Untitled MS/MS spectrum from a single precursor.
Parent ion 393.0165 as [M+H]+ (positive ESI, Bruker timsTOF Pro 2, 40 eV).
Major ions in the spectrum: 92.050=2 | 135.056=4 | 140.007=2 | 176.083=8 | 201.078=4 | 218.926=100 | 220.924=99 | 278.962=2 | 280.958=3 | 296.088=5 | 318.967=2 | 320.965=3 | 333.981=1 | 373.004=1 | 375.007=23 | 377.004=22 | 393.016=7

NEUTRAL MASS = 392.0084
PRECURSOR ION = C16H12BrF2N4O+
FRAGMENTS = 375.007 C16H10BrF2N4+; 296.088 C16H10F2N4+; 218.926 C7H2BrF2O+
NEUTRAL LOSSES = H2O (water) to 375.007
FORMULA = C16H11BrF2N4O
RDBE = 12
GROUPS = amide; benzene ring; aryl fluoride; aryl bromide
SMILES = Cc1nc(NC(=O)c2c(F)cc(Br)cc2F)n(-c2ccccc2)n1
